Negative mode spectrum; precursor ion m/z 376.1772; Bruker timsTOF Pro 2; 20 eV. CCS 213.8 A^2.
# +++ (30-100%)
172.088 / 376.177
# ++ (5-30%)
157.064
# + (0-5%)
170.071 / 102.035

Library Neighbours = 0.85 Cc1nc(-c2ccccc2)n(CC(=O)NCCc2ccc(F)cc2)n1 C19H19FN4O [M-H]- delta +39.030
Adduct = [M-H]-
Formula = C21H23N5O2
Groups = amide, benzene ring
Smiles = CC(=O)N(C)Cc1cccc(NC(=O)Cc2nnc(-c3ccccc3)n2C)c1
